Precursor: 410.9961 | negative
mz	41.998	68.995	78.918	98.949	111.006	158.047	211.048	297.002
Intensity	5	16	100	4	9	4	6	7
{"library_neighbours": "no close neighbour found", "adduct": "[M-H]-", "formula": "C17H12BrF3N2O2", "precursor_ion": "C17H11BrF3N2O2-", "rdbe": "11", "groups": "amide, alcohol, benzene ring, trifluoromethyl, aryl bromide", "name": "1-benzoyl-3-(3-bromophenyl)-5-(trifluoromethyl)-4,5-dihydro-1H-pyrazol-5-ol", "smiles": "O=C(c1ccccc1)N1N=C(c2cccc(Br)c2)CC1(O)C(F)(F)F", "instrument": "Orbitrap ID-X", "collision_energy": "NCE 60"}
